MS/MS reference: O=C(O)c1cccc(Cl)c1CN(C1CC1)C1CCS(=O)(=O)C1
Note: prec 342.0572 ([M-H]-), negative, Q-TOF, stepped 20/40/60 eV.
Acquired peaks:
strong (>30%): 117.002 [C4H5O2S-] 342.057 [C15H17ClNO4S-]
medium (5-30%): 69.034 90.986 [C2H3O2S-]
weak (<5%): 63.962 [O2S-] 298.066 [C14H17ClNO2S-]
